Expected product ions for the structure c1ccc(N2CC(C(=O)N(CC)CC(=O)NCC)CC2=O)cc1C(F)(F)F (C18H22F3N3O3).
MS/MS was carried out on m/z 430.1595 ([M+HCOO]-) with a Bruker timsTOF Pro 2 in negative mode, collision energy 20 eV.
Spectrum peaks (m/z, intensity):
strong (>30%): 384.1541
medium (5-30%): 254.0432 313.1170
weak (<5%): 129.1037 140.0714 152.0715 160.0379 223.1086
Ion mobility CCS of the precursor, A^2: 198.7
